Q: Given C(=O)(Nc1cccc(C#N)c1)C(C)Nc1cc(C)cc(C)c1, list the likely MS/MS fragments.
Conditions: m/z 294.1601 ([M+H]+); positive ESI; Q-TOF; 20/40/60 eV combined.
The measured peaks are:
148.113/100 C10H14N+
133.089/10 C9H11N+
132.081/7 C9H10N+
121.089/7 C8H11N+
118.065/6 C8H8N+
105.070/5 C8H9+
91.054/5 C7H7+
77.039/3 C6H5+
79.054/3 C6H7+
120.081/3 C8H10N+
103.054/2 C8H7+
Ion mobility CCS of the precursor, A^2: 181.5
